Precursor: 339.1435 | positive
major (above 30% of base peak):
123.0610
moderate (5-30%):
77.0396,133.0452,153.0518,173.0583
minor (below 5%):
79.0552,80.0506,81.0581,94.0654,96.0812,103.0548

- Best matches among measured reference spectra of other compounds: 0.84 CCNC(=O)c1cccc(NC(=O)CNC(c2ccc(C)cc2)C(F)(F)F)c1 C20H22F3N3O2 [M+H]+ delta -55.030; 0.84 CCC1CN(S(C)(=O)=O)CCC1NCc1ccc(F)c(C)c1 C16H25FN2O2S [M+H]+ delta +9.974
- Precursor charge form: [M+H]+
- Formula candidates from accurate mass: C16H17F3N4O (+2.3 ppm), C16H20F2N4S (-4.3 ppm), C16H23ClN4S (+9.0 ppm); 56 CHNOPSFCl formulas within 10 ppm
- Determine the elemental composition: C16H17F3N4O
- Annotate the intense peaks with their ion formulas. 173.0583 C9H8F3+; 133.0452 C9H6F+
- Detected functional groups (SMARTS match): amide; benzene ring; trifluoromethyl
- Enter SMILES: Cc1cccc(C(NC(=O)C2CCc3[nH]nnc3C2)C(F)(F)F)c1
- Which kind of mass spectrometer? Bruker timsTOF Pro 2
- Which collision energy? 60 eV
- Collision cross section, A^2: 182.9
